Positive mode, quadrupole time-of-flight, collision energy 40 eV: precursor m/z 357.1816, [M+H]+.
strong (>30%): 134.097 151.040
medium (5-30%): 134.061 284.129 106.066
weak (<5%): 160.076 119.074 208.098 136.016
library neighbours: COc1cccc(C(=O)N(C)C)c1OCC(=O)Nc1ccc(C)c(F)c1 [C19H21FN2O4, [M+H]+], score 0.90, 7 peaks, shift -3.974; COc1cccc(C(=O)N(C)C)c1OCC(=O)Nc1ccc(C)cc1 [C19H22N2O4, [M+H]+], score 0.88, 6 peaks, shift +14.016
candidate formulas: C13H30ClN4O3P (-0.2 ppm), C20H24N2O4 (+2.0 ppm), C16H26FN4O2P (-9.6 ppm); 58 CHNOPSFCl formulas within 10 ppm
formula: C20H24N2O4
precursor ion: C20H25N2O4+
fragments: 151.040 C8H7O3+, 134.097 C9H12N+, 134.061 C8H8NO+
smiles: c1(OC)cccc(C(=O)N(C)C)c1OCC(=O)Nc1ccc(CC)cc1
